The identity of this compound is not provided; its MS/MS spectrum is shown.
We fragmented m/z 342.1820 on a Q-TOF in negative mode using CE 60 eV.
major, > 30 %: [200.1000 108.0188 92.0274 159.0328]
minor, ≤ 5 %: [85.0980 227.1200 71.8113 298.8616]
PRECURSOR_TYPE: [M-H]-. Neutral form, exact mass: 343.1896. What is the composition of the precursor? C19H24N3O3-. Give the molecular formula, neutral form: C19H25N3O3. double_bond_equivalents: 9. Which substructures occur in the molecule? amide, benzene ring, pyrazole. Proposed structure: CC(C)COc1cccc(C(=O)Nc2cnn(CC3CCCO3)c2)c1. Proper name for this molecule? 3-(2-methylpropoxy)-N-{1-[(oxolan-2-yl)methyl]-1H-pyrazol-4-yl}benzamide.
